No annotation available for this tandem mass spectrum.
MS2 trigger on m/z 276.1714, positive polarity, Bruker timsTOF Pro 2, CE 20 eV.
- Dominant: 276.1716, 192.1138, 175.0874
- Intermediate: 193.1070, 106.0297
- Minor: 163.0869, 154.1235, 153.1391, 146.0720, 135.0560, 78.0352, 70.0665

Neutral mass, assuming [M+H]+: 276.1714 - 1.0073 = 275.1641 Da.
Tolerance 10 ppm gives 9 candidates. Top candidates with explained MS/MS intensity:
C12H22FN3O3 -1.4 ppm, 4%
C15H21N3O2 +2.7 ppm, 87%
C10H22ClN7 +5.8 ppm, 83%
C8H18FN9O +8.3 ppm, 78%
C12H25N3O2S -9.5 ppm, 3%
Anyone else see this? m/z 154.1235 fits C9H16NO+ from C15H21N3O2 but nothing from C10H22ClN7.
Scoring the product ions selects C15H21N3O2 (mass error +2.7 ppm, RDBE 7).
Subformula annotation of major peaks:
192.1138 C10H14N3O+, loss of C5H8O
175.0874 C10H11N2O+, loss of C5H11NO
135.0560 C7H7N2O+, loss of C8H15NO
106.0297 C6H4NO+, loss of C9H18N2O
70.0665 C4H8N+, loss of C11H14N2O2; pyrrolinium (proline/pyrrolidine immonium)
Product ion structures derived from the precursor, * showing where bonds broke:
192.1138 *NC1CCN(C(=O)c2ccccn2)C1
175.0874 *C1CCN(C(=O)c2ccccn2)C1
106.0297 *C(=O)c1ccccn1
70.0665 *C1CCN(*)C1
This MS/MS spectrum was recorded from CCCCC(=O)NC1CCN(C(=O)c2ccccn2)C1, which has the formula C15H21N3O2.
